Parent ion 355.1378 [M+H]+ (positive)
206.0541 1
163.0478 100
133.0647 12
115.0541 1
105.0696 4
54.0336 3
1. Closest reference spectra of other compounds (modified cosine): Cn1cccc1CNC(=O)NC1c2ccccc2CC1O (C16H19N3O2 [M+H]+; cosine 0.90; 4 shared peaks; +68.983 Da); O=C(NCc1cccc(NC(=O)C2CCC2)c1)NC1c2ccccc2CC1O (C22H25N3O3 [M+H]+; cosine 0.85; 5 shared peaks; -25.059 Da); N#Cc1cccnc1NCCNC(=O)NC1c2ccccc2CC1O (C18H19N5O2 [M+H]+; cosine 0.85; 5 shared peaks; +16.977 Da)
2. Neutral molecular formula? C16H17F3N4O2
3. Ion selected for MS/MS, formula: C16H18F3N4O2+
4. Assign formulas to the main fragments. 163.0478 C6H6F3N2+; 133.0647 C9H9O+; 105.0696 C8H9+
5. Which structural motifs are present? alcohol, urea, benzene ring, imidazole, trifluoromethyl
6. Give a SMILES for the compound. O=C(NCc1nccn1CC(F)(F)F)NC1c2ccccc2CC1O
7. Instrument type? Orbitrap ID-X
8. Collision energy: 60% (normalized)
